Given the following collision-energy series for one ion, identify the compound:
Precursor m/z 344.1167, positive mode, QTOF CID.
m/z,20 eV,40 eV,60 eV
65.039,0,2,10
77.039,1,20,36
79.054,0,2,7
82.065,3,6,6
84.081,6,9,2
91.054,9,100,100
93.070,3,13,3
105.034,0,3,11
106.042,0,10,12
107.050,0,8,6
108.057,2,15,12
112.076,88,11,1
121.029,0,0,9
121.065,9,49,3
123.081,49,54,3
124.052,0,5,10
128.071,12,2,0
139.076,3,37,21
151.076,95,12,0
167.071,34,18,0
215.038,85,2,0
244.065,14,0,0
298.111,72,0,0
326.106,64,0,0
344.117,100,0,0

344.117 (C15H22NO6S+) dominates at low energy and 91.054 (C7H7+) at high energy.
1. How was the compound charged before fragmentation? [M+H]+
2. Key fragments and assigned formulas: 326.106 C15H20NO5S+, 298.111 C14H20NO4S+, 244.065 C10H14NO4S+, 215.038 C9H11O4S+, 151.076 C9H11O2+, 139.076 C8H11O2+, 128.071 C6H10NO2+, 123.081 C8H11O+
3. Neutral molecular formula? C15H21NO6S
4. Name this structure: 1-(2,5-dimethoxy-4-methylbenzenesulfonyl)piperidine-4-carboxylic acid
5. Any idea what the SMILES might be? COc1cc(S(=O)(=O)N2CCC(C(=O)O)CC2)c(OC)cc1C
